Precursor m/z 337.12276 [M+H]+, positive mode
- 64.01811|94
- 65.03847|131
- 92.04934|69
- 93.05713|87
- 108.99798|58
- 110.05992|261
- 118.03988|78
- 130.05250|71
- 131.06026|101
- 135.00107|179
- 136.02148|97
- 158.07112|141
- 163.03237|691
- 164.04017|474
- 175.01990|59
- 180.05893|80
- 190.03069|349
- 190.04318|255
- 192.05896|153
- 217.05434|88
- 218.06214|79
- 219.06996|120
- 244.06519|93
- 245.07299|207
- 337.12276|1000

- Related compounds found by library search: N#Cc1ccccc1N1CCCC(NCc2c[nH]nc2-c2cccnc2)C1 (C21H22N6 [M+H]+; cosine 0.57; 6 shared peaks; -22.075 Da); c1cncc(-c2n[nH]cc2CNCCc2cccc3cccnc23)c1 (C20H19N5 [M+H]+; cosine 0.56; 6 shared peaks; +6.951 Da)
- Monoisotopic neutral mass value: 336.1157
- Which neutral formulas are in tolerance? C17H16N6S (-0.7 ppm), C14H14F2N6O2 (+2.5 ppm), C13H19ClF2N4O2 (-2.9 ppm); 38 CHNOPSFCl formulas within 5 ppm
- Elemental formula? C17H16N6S
- Best-matching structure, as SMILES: CCc1nc(Nc2cnn(Cc3ccccn3)c2)c2ccsc2n1
- Instrument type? Orbitrap ID-X, MSn scans merged into one pseudo-MS2
- CE: stepped or merged NCE 20/40/45/60
